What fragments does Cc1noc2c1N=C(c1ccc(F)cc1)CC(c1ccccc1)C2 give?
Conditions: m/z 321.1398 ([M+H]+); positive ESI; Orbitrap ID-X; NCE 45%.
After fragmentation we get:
# +++ > 30 %
91.0540 103.0540 109.0446 115.0540 121.0446 131.0490 229.0774 252.1184 321.1399
# ++ 5–30 %
129.0697 235.0919 262.1029
